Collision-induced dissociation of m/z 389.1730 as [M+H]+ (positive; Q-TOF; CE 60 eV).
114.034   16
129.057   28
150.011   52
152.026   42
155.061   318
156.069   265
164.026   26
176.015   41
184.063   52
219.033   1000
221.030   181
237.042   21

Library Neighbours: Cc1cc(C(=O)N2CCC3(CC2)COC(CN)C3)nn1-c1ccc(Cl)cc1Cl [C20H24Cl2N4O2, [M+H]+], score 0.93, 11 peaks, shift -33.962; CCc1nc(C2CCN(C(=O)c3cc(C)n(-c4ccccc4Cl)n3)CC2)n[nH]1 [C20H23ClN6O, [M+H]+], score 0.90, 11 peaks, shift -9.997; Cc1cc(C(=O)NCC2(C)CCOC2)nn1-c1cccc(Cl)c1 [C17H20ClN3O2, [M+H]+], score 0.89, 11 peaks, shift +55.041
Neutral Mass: 388.1666
Formula: C20H25ClN4O2
Precursor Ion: C20H26ClN4O2+
Fragments: 219.033 C11H8ClN2O+, 156.069 C10H8N2+, 155.061 C10H7N2+
Smiles: Cc1cc(C(=O)N2CCC3(CC2)COC(CN)C3)nn1-c1ccccc1Cl
Name: 1-{8-[1-(2-chlorophenyl)-5-methyl-1H-pyrazole-3-carbonyl]-2-oxa-8-azaspiro[4.5]decan-3-yl}methanamine
